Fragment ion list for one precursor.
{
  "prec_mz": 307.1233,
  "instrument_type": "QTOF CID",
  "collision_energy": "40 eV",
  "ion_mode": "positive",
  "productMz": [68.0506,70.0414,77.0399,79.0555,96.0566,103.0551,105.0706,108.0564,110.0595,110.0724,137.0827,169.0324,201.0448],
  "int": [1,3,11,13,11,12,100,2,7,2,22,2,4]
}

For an [M+H]+ ion, the uncharged species has mass 307.1233 - 1.0073 = 306.1160 Da.
formula_candidates=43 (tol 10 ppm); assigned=C14H18N4O2S; error=+3.2 ppm; rdbe=8
Interpreting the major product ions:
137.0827 C6H9N4+, loss of C8H10O2S
105.0706 C8H9+, loss of C6H10N4O2S
103.0551 C8H7+, loss of C6H12N4O2S
96.0566 C4H6N3+, loss of C10H13NO2S
77.0399 C6H5+, loss of C8H14N4O2S; phenyl
Interpreted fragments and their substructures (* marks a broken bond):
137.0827 *N1CCC(c2nnc[nH]2)C1
105.0706 *c1ccc(C)cc1C
103.0551 *c1ccc(C)cc1C
Match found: C14H18N4O2S / Cc1ccc(S(=O)(=O)N2CCC(c3nnc[nH]3)C2)c(C)c1
